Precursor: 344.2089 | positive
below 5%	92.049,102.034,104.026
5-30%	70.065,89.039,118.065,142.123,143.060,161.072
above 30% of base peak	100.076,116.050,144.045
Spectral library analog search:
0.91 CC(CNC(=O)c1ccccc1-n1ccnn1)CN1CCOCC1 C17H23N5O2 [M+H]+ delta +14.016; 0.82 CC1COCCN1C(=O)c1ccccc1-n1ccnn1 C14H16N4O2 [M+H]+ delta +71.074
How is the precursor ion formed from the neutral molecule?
[M+H]+
Elemental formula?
C18H25N5O2
Annotate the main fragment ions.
142.123 C8H16NO+, 118.065 C8H8N+, 116.050 C8H6N+, 100.076 C5H10NO+, 89.039 C7H5+
Do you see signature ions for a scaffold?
100.076 = methylene-morpholinium
Give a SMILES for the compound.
CC(C)C(CNC(=O)c1ccccc1-n1ccnn1)N1CCOCC1
Instrument:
Bruker timsTOF Pro 2
Energy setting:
60 eV
CCS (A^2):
175.0
